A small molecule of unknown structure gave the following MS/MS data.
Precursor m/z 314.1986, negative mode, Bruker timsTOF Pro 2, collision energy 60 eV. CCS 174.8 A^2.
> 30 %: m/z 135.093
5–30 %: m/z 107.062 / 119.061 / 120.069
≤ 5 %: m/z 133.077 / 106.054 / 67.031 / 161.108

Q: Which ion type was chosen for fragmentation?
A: [M-H]-
Q: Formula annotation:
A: C17H25N5O
Q: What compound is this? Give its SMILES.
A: CC(C)c1nc2c([nH]1)CC(C(=O)NCCCn1cccn1)CC2
